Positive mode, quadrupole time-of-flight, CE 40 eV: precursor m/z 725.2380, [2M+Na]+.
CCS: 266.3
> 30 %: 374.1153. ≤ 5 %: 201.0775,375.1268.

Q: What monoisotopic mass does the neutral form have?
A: 351.1253
Q: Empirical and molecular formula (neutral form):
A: C16H21N3O4S
